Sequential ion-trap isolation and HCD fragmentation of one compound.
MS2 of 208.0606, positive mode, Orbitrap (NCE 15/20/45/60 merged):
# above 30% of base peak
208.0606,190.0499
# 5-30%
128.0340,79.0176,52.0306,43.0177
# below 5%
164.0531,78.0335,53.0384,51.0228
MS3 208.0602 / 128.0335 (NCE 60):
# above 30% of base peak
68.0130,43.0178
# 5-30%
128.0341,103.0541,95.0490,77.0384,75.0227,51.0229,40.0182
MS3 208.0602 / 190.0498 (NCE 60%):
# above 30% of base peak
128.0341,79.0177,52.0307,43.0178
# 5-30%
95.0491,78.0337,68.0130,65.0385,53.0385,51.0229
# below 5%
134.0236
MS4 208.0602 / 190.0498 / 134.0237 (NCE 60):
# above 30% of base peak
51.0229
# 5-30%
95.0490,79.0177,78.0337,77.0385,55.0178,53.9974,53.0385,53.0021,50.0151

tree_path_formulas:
C10H10NO4+, minus H2O gives C10H8NO3+, minus C3H4O gives C7H4NO2+
Adduct	[M+H]+
Formula	C10H9NO4
Smiles	Cc1cc(-c2oc(C)cc2C(=O)O)no1
